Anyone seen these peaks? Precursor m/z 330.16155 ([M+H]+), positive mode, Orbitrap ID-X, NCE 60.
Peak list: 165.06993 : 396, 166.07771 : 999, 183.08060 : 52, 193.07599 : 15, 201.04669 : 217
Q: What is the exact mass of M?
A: 329.1546
Q: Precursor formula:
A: C20H25ClNO+
Q: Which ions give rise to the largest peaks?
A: 201.04669 C13H10Cl+; 183.08060 C13H11O+; 166.07771 C13H10+; 165.06993 C13H9+
Q: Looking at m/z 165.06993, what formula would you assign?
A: C13H9+
Q: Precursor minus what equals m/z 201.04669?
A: C7H15NO
Q: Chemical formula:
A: C20H24ClNO
Q: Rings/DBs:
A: 9
Q: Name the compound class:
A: Diphenylmethanes
Q: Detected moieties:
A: tertiary amine, benzene ring, piperidine, aryl chloride
Q: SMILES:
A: Clc1ccc(C(OCCN2CCCCC2)c2ccccc2)cc1
Q: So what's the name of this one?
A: cloperastine
